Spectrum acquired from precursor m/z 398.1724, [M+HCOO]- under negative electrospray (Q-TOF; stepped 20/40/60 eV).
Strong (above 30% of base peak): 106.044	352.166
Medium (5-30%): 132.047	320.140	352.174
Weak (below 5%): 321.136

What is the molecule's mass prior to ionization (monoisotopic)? 353.1739. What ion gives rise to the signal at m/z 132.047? C8H6NO-. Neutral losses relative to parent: CH2O2 (formic acid from the adduct) to 352.166. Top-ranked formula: C20H23N3O3. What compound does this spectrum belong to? 2-(2-methoxyphenyl)-N-{[(2R,3S)-1-methyl-5-oxo-2-(pyridin-4-yl)pyrrolidin-3-yl]methyl}acetamide. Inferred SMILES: COc1ccccc1CC(=O)NCC1CC(=O)N(C)C1c1ccncc1.
